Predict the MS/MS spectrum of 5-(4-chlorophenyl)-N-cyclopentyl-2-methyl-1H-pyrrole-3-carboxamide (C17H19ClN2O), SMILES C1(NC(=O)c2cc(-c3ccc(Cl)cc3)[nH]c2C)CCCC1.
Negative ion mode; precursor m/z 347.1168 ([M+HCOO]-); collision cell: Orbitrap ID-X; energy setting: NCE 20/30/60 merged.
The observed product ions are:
strong (>30%): 190.0420 [C11H9ClN-] 301.1112 [C17H18ClN2O-]
medium (5-30%): 315.0905 204.0212 [C11H7ClNO-]
weak (<5%): 44.9977
